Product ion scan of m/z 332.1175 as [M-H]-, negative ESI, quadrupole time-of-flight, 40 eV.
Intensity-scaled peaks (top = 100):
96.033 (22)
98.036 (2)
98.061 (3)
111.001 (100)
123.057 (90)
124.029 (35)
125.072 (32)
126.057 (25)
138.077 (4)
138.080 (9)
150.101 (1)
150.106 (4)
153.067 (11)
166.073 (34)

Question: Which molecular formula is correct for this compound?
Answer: C17H20ClN3O2
Question: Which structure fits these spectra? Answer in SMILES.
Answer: Cc1noc(C(C)C)c1NC(=O)N1CCC1c1ccc(Cl)cc1
